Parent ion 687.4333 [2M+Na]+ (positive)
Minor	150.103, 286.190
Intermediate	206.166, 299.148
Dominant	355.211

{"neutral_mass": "332.2212", "formula": "C18H28N4O2", "fragments": "355.211 C18H28N4NaO2+, 299.148 C14H20N4NaO2+, 206.166 C12H20N3+", "groups": "amide; pyrazole", "smiles": "Cc1noc(C)c1CN(C)C(=O)c1cc(C(C)C)n(C(C)(C)C)n1", "instrument": "Bruker timsTOF Pro 2", "collision_energy": "60 eV", "ccs": "267.4"}
